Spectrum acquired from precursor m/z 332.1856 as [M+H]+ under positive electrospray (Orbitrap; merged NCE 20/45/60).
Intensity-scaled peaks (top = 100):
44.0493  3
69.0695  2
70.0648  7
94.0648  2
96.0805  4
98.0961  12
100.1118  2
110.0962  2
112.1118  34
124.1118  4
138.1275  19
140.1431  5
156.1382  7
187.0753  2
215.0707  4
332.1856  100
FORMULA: C19H25NO4
SMILES: c12ccc(OCC(O)CN3CCC(C)CC3)cc1oc(=O)cc2C
NAME: 7-[2-hydroxy-3-(4-methyl-1-piperidinyl)propoxy]-4-methyl-2H-chromen-2-one
